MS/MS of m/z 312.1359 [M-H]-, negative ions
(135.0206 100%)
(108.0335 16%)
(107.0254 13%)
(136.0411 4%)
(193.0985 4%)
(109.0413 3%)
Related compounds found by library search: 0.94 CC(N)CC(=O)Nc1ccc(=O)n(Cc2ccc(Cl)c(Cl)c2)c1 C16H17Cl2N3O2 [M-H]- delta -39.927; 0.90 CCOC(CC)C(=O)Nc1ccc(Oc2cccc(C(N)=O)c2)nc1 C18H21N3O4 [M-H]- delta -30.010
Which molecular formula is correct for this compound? C17H19N3O3
Annotated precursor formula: C17H18N3O3-
Please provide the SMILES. CCC(C)C(=O)Nc1ccc(Oc2cccc(C(N)=O)c2)nc1
MS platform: Bruker timsTOF Pro 2
Collision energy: 60 eV
CCS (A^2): 179.3
